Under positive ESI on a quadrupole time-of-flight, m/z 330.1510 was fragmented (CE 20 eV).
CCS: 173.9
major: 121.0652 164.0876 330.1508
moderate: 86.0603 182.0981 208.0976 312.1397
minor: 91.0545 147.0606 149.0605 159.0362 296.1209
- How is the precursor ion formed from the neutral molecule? [M+H]+
- Chemical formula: C19H20FNO3
- What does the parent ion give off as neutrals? H2O (water) to 312.1397
- Annotated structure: COc1ccccc1CC(=O)N1CC(O)CC1c1ccc(F)cc1
